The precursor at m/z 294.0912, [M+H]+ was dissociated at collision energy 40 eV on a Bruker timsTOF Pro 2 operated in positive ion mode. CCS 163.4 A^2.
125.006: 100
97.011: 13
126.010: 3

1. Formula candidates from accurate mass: C13H12F5NO (+0.1 ppm), C13H15N3O3S (+1.7 ppm), C7H17F2N3O5S (-6.1 ppm); 43 CHNOPSFCl formulas within 10 ppm
2. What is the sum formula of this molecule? C13H15N3O3S
3. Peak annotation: 125.006 C6H5OS+; 97.011 C5H5S+
4. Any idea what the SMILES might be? Cc1noc(C2COCCN2C(=O)c2cscc2C)n1
5. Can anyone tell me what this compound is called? 3-(3-methyl-1,2,4-oxadiazol-5-yl)-4-(4-methylthiophene-3-carbonyl)morpholine
